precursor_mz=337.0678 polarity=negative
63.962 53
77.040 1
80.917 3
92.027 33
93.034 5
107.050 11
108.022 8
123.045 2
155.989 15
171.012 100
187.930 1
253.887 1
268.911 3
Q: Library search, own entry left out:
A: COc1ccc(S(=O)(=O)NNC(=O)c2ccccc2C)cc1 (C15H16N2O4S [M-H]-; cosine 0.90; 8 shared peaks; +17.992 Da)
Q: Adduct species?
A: [M-H]-
Q: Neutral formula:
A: C15H18N2O3S2
Q: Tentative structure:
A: CCc1ccc(C(C)=NNS(=O)(=O)c2ccc(OC)cc2)s1
Q: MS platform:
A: Orbitrap ID-X, MSn scans merged into one pseudo-MS2
Q: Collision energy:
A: merged NCE 15/20/40/60
